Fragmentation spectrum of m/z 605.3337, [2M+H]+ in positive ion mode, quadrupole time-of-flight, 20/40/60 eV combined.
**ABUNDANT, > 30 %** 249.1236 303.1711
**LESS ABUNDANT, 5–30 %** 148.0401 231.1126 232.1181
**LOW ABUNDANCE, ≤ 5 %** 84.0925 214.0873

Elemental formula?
C17H22N2O3
What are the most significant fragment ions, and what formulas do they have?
303.1711 C17H23N2O3+; 249.1236 C13H17N2O3+; 148.0401 C8H6NO2+
Translate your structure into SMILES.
NC(=O)c1cccc(C(=O)N2CCCC(OCC3CC3)C2)c1
